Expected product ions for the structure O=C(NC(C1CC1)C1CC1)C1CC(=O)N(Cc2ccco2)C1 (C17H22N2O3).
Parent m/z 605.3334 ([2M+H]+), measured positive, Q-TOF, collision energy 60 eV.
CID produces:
67.055, 21 (C5H7+)
81.034, 51 (C5H5O+)
93.071, 14 (C7H9+)
95.086, 100 (C7H11+)
112.042, 4
141.069, 3
206.121, 2
